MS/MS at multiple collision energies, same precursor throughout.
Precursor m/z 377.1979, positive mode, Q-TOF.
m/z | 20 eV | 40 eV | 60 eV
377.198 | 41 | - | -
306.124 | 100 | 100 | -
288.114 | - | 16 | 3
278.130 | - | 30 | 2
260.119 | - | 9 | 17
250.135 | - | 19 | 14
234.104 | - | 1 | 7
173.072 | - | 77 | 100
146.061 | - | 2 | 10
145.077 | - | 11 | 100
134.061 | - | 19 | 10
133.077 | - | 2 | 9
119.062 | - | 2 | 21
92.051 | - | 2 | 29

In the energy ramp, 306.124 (C18H16N3O2+) starts as the base peak and 145.077 (C9H9N2+) ends as it.
What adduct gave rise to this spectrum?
[M+H]+
What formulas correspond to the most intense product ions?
306.124 C18H16N3O2+, 288.114 C18H14N3O+, 278.130 C17H16N3O+, 260.119 C17H14N3+, 250.135 C16H16N3+, 173.072 C10H9N2O+, 145.077 C9H9N2+, 134.061 C8H8NO+
Give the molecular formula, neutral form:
C22H24N4O2
Annotated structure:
Cc1cccc(NCc2cc(=O)n3cccc(C)c3n2)c1C(=O)N1CCCC1
